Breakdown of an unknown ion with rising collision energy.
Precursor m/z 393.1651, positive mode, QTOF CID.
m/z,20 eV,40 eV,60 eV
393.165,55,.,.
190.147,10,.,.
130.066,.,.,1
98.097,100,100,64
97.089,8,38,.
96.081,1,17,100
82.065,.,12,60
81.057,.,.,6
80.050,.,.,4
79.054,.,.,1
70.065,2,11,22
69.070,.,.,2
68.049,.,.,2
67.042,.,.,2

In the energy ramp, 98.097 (C6H12N+) starts as the base peak and 96.081 (C6H10N+) ends as it.
What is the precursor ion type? [M+H]+
Q: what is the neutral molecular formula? C20H25FN2O3S
Which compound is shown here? 3-fluoro-4-methoxy-2-methyl-N-(1-methylpiperidin-4-yl)-N-phenylbenzene-1-sulfonamide
Structure, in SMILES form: COc1ccc(S(=O)(=O)N(c2ccccc2)C2CCN(C)CC2)c(C)c1F
